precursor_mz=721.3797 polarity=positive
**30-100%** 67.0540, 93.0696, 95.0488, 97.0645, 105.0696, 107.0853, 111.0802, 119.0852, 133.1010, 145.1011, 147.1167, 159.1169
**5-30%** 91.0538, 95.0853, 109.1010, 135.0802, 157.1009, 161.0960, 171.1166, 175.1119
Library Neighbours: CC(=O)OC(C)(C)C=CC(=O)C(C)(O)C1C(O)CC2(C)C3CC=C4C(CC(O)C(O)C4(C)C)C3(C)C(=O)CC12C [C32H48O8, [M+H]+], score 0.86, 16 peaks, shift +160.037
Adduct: [M+H]+
Formula: C38H56O13
Fragments: 119.0852 C9H11+; 105.0696 C8H9+; 97.0645 C6H9O+; 95.0488 C6H7O+; 67.0540 C5H7+
Class: Lipids and lipid-like molecules > Steroids and steroid derivatives > Steroidal glycosides
Groups: ester, ketone, alcohol, glycoside, steroid-type tetracycle
Smiles: CC(=O)OC(C)(C)C=CC(=O)C(C)(O)C1C(O)CC2(C)C3CC=C4C(CC(OC5OC(CO)C(O)C(O)C5O)C(=O)C4(C)C)C3(C)C(=O)CC12C
Name: Arvenin I
Instrument: Orbitrap ID-X
Collision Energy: NCE 60%
